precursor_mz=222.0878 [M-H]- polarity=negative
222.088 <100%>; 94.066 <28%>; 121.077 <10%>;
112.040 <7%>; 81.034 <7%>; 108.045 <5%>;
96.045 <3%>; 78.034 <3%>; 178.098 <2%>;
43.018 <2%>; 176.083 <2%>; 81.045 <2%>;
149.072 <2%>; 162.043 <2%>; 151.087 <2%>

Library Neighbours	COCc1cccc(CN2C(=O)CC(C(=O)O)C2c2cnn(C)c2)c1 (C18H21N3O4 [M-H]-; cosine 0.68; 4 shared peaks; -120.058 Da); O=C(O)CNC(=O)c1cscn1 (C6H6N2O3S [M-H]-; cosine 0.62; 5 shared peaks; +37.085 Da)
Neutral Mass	223.0957
Formula	C10H13N3O3
Fragments	121.077 C7H9N2-, 112.040 C5H6NO2-, 81.034 C5H5O-
Smiles	CN1C(=O)CC(C(=O)O)C1c1cnn(C)c1
Instrument	Orbitrap ID-X
Collision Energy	NCE 30%
